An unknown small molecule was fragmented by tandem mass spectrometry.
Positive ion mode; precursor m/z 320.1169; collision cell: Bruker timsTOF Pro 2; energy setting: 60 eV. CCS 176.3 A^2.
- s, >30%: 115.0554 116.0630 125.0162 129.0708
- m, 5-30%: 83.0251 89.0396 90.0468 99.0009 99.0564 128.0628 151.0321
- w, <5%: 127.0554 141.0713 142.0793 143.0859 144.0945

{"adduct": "[M+H]+", "formula": "C16H18ClN3O2", "name": "1-[2-(3-chlorophenyl)piperidin-1-yl]-2-(5-methyl-1,3,4-oxadiazol-2-yl)ethan-1-one", "smiles": "Cc1nnc(CC(=O)N2CCCCC2c2cccc(Cl)c2)o1"}
